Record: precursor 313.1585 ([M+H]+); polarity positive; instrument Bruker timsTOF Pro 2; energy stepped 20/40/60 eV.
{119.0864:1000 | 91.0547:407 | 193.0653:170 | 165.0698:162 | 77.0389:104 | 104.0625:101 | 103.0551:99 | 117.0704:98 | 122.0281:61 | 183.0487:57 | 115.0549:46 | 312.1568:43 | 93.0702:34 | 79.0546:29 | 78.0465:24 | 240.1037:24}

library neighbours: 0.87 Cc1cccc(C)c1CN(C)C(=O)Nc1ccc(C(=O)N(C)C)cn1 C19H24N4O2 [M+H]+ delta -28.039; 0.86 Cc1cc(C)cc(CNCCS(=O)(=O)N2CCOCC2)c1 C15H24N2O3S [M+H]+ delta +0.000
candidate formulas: C15H24N2O3S (+1.5 ppm), C14H26ClFO4 (+2.7 ppm), C20H21FO2 (-4.3 ppm); 35 CHNOPSFCl formulas within 10 ppm
formula: C15H24N2O3S
fragments: 119.0864 C9H11+, 117.0704 C9H9+, 104.0625 C8H8+, 103.0551 C8H7+, 77.0389 C6H5+
diagnostic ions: 77.0389 = phenyl
smiles: Cc1cc(C)c(S(=O)(=O)N(CC)CC(=O)NCC)c(C)c1
